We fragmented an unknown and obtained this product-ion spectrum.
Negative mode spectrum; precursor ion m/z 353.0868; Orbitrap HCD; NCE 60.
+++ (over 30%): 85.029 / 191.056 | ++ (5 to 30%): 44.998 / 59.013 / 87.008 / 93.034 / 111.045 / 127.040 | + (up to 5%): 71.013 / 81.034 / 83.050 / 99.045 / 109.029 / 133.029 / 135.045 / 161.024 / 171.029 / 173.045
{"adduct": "[M-H]-", "precursor_ion": "C16H17O9-", "fragments": "191.056 C7H11O6-, 127.040 C6H7O3-, 93.034 C6H5O-, 87.008 C3H3O3-, 85.029 C4H5O2-", "neutral_losses": "C9H6O3 (a caffeoyl unit) to 191.056", "diagnostic_ions": "191.056 = quinate; 59.013 = acetate or sugar cross-ring ion", "formula": "C16H18O9", "groups": "carboxylic acid, ester, phenol, alcohol, benzene ring", "smiles": "O=C(C=Cc1ccc(O)c(O)c1)OC1CC(O)(C(=O)O)CC(O)C1O"}
